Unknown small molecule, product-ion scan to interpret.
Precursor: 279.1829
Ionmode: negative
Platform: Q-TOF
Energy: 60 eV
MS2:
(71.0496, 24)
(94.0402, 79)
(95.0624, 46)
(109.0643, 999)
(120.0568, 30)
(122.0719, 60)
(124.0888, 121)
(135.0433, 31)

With [M-H]- as the ion type, we get M = 279.1829 + 1.0073 = 280.1902.
Mass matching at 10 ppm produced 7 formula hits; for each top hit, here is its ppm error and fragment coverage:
C14H24N4O2 +0.9 ppm, 100%
C11H25FN4O3 -3.2 ppm, 14%
C12H29N2O3P -5.0 ppm, 22%
C13H29ClN2O2 -5.6 ppm, 4%
C12H23F3N4 +9.6 ppm, 88%
Best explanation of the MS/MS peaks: C14H24N4O2 (+0.9 ppm, RDBE 5).
Annotated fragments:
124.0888 C6H10N3-, loss of C8H13NO2
122.0719 C6H8N3-, loss of C8H15NO2
120.0568 C6H6N3-, loss of C8H17NO2
109.0643 C7H9O-, loss of C7H14N4O
95.0624 C5H7N2-, loss of C9H16N2O2
94.0402 C4H4N3-, loss of C10H19NO2
Parts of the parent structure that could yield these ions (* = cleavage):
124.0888 *Nc1cc(CC)nn1C
122.0719 *Nc1cc(CC)nn1C
94.0402 *Nc1cc(*)nn1C
With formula C14H24N4O2, the structure that explains the spectrum is CCc1cc(NC(=O)N2CCOC(C)(CC)C2)n(C)n1.
